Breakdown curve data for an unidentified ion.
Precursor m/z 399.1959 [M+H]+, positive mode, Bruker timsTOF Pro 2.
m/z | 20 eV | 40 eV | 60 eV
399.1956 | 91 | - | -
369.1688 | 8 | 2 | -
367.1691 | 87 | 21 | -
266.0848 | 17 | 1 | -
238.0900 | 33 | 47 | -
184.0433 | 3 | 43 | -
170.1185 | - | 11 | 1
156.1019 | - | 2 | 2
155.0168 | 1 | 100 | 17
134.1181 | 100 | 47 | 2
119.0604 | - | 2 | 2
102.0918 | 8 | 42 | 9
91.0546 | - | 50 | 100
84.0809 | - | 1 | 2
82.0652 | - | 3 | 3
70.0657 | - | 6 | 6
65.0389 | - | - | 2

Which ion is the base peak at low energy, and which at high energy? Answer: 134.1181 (C6H16NO2+) and 91.0546 (C7H7+), respectively.
fragments	367.1691 C18H27N2O4S+; 266.0848 C13H16NO3S+; 238.0900 C12H16NO2S+; 184.0433 C8H10NO2S+; 170.1185 C9H16NO2+; 155.0168 C7H7O2S+; 134.1181 C6H16NO2+; 102.0918 C5H12NO+
formula	C19H30N2O5S
smiles	COCCN(CCOC)C(=O)C1CCCN(S(=O)(=O)c2ccc(C)cc2)C1
